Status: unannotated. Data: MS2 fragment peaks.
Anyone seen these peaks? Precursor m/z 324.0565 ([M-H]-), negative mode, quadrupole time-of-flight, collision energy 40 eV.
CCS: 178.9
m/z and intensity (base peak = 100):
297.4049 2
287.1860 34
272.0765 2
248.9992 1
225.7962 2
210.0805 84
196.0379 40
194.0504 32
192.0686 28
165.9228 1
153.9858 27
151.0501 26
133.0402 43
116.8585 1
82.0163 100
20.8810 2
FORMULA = C14H13ClFN3O3
NAME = 2-chloro-3-fluoro-N-[(3S,4S)-4-(1H-pyrazol-4-yloxy)oxolan-3-yl]benzamide
SMILES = O=C(NC1COCC1Oc1cn[nH]c1)c1cccc(F)c1Cl
